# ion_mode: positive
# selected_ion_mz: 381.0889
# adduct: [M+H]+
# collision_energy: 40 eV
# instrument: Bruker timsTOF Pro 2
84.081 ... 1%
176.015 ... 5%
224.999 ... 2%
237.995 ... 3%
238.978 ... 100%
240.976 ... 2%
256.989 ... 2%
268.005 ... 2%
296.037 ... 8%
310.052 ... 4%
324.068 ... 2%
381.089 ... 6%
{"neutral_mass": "380.0807", "candidate_formulas": "C22H17ClO4 (+0.2 ppm), C17H20ClF3O2S (-2.2 ppm), C17H18Cl2N4O2 (+2.5 ppm), C12H17F5N2O4S (-3.4 ppm), C14H19Cl2F5N2 (-7.7 ppm); 180 CHNOPSFCl formulas within 10 ppm", "formula": "C17H18Cl2N4O2", "precursor_ion": "C17H19Cl2N4O2+", "fragments": "310.052 C14H14Cl2N3O+; 296.037 C13H12Cl2N3O+; 238.978 C10H5Cl2N2O+", "smiles": "CCN1CCCN(C(=O)c2ccn(-c3ccc(Cl)cc3Cl)n2)CC1=O"}
